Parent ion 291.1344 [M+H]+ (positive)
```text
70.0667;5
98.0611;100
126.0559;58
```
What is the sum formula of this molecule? C15H18N2O4. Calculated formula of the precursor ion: C15H19N2O4+. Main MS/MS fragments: 126.0559 C6H8NO2+, 98.0611 C5H8NO+, 70.0667 C4H8N+. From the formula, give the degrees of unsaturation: 8. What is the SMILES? O=C(CN1CCCC1=O)NC(Cc1ccccc1)C(=O)O. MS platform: Bruker timsTOF Pro 2. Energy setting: 20/40/60 eV combined. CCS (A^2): 166.1.
